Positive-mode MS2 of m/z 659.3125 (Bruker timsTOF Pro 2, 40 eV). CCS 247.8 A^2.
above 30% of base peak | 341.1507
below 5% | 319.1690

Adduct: [2M+Na]+
Formula: C14H26N2O4S
Fragments: 341.1507 C14H26N2NaO4S+
